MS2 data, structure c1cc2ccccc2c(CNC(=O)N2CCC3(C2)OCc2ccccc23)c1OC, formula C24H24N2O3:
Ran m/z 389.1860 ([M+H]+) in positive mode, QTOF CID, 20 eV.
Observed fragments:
(171.081 m/z, 31) C12H11O+, (174.056 m/z, 3) C10H8NO2+, (202.087 m/z, 100) C12H12NO2+, (231.113 m/z, 31) C13H15N2O2+, (389.186 m/z, 6) C24H25N2O3+
